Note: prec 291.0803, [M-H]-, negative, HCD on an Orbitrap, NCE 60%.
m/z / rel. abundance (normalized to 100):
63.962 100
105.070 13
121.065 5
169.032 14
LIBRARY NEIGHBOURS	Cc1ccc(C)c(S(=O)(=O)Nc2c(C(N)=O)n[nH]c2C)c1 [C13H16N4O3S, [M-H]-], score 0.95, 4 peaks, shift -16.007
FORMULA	C14H16N2O3S
PRECURSOR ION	C14H15N2O3S-
RDBE	8
SMILES	Cc1ccc(S(=O)(=O)Nc2nocc2C2CC2)cc1C
